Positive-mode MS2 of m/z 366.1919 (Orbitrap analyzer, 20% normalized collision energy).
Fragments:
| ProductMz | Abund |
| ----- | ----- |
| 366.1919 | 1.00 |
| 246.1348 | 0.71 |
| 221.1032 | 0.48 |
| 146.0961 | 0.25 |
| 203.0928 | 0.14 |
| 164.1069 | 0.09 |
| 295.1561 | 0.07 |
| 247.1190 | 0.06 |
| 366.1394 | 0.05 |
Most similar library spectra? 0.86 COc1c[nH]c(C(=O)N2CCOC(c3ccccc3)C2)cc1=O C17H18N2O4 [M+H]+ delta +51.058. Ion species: [M+H]+. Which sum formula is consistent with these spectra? C20H23N5O2. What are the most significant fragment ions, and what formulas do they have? 247.1190 C12H15N4O2+, 246.1348 C12H16N5O+, 203.0928 C10H11N4O+, 164.1069 C10H14NO+, 146.0961 C10H12N+. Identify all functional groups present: amide; benzene ring; morpholine; pyrazole. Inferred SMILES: Cc1nn(C)c(C)c1-c1cc(C(=O)N2CCOC(c3ccccc3)C2)[nH]n1.
